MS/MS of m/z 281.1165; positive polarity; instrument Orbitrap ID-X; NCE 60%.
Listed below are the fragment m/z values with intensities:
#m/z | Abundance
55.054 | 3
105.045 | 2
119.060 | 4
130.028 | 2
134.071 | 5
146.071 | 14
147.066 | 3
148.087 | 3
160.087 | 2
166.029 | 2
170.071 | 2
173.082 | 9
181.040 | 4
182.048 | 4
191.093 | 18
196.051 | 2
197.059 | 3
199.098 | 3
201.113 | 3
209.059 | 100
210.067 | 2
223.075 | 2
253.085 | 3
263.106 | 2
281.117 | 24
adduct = [M+H]+
neutral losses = C2H4 (ethylene) to 253.085
formula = C13H17ClN4O
smiles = Cc1nn(C)c2nc(N3CCC(O)CC3)cc(Cl)c12
